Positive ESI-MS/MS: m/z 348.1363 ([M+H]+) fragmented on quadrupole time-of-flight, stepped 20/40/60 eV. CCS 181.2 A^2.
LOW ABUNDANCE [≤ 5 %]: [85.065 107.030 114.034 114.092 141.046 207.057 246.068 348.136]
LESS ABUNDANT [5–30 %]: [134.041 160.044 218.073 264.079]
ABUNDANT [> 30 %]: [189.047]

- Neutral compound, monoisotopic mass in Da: 347.1281
- Which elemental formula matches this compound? C17H18FN3O4
- Which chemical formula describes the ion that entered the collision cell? C17H19FN3O4+
- Identify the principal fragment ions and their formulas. 264.079 C12H11FN3O3+; 218.073 C11H9FN3O+; 189.047 C10H6FN2O+
- Annotation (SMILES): O=C(O)CN(C(=O)c1ccn(-c2cccc(F)c2)n1)C1CCOCC1
